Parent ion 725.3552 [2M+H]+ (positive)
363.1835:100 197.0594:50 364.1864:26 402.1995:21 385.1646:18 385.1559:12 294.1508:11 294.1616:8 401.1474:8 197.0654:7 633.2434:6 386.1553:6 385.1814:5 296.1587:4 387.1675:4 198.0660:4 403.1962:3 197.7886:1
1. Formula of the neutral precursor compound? C21H22N4O2
2. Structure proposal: C1CCC(Cn2ccnn2)CN1C(=O)c1ccc(Oc2ccccc2)cc1
3. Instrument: Bruker timsTOF Pro 2
4. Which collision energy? stepped 20/40/60 eV
5. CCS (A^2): 267.0
